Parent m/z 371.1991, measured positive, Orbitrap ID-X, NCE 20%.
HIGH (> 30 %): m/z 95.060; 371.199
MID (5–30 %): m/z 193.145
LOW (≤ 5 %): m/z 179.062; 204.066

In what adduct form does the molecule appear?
[M+H]+
Formula:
C19H23FN6O
Write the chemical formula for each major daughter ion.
193.145 C10H17N4+, 95.060 C5H7N2+
Translate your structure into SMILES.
COc1ccc2c(N3CCCN(Cc4cnn(C)c4)CC3)ncnc2c1F
